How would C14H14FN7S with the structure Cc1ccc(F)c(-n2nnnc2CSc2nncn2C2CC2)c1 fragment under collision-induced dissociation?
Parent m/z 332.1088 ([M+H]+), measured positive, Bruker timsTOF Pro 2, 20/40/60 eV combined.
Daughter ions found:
83.031 7
89.040 5 C7H5+
109.046 16 C7H6F+
116.050 8
135.049 2
136.056 9
142.045 5 C5H8N3S+
154.044 7 C6H8N3S+
163.068 100
Collision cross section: 176.4
